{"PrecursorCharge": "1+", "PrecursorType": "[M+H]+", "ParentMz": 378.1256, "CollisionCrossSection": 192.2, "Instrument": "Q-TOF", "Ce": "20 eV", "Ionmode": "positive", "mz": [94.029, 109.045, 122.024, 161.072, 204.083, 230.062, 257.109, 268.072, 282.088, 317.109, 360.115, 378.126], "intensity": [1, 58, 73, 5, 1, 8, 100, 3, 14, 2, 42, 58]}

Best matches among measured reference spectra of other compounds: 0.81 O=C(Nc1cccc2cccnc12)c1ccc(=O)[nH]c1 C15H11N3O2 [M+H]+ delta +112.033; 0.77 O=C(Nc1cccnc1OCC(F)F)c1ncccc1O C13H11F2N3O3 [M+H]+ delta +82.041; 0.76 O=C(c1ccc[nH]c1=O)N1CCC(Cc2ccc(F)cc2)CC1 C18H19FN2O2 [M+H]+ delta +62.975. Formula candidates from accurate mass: C16H20ClN7S (-1.6 ppm), C21H16FN3O3 (+2.0 ppm), C14H13F2N9O2 (+6.1 ppm), C16H19N5O4S (+6.8 ppm), C19H15F4N3O (+8.5 ppm); 121 CHNOPSFCl formulas within 10 ppm. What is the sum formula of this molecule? C21H16FN3O3. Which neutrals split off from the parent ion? H2O (water) to 360.115. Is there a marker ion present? 109.045 = fluorobenzyl. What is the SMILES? c1ccc(F)c(COc2ncccc2C(=O)Nc2ccc3c(c2)C(=O)NC3)c1.
